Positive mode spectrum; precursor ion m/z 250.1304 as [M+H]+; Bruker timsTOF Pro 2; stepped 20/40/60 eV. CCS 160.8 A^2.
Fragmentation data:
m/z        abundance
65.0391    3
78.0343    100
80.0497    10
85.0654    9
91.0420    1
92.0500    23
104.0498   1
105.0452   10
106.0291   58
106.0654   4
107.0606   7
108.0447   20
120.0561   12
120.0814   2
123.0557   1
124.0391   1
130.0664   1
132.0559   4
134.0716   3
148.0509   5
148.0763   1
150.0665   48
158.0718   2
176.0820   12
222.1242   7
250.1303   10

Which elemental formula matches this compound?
C11H15N5O2
Which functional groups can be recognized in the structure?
alcohol, pyridine
Candidate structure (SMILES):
c1cccnc1-c1nnnn1CC(O)COCC
